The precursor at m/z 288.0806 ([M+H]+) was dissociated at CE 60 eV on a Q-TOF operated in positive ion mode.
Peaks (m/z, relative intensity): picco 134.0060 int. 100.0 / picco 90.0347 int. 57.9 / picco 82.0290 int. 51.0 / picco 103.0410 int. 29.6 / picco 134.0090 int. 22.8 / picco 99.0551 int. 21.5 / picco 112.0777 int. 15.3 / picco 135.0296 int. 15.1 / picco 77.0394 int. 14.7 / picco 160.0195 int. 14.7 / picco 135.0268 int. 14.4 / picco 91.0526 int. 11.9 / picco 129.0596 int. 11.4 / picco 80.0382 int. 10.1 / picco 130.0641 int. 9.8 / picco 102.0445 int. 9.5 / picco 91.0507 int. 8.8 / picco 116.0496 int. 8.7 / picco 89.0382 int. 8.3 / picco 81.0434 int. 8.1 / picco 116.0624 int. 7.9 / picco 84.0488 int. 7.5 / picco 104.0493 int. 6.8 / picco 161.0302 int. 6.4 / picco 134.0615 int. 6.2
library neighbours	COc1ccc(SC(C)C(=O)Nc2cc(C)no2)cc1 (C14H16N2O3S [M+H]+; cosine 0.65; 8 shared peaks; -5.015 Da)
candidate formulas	C10H16ClF2NO4 (-0.9 ppm), C14H13N3O2S (+1.7 ppm), C11H14FN3O3S (-2.3 ppm); 40 CHNOPSFCl formulas within 10 ppm
formula	C14H13N3O2S
diagnostic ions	77.0394 = phenyl
smiles	c1cc(SC(C)C(=O)Nc2cc(C)no2)ccc1C#N
